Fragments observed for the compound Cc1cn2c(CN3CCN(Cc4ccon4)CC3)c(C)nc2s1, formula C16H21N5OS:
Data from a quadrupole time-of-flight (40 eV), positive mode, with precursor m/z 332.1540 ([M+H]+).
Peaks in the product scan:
mz = 98.084; height = 138 | mz = 111.092; height = 34
mz = 153.049; height = 336 | mz = 165.049; height = 999
mz = 167.045; height = 45 | mz = 180.113; height = 39
mz = 194.075; height = 39
CCS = 180.2
